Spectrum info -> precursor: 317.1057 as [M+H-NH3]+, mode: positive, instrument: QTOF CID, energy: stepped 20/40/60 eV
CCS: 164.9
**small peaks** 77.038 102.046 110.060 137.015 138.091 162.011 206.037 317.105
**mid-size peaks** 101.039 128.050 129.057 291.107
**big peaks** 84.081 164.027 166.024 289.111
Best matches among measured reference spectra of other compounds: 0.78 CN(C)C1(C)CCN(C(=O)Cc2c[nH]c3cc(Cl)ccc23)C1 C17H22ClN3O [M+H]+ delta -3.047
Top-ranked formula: C17H20ClN3O2
Main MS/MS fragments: 289.111 C16H18ClN2O+, 164.027 C9H7ClN+, 84.081 C5H10N+
Which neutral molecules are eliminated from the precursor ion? CO (carbon monoxide) to 289.111
Diagnostic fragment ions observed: 84.081 = tetrahydropyridinium (piperidine type)
Name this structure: 1-[3-(5-chloro-1H-indol-1-yl)propanoyl]piperidine-2-carboxamide
Structure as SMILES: NC(=O)C1CCCCN1C(=O)CCn1ccc2cc(Cl)ccc21
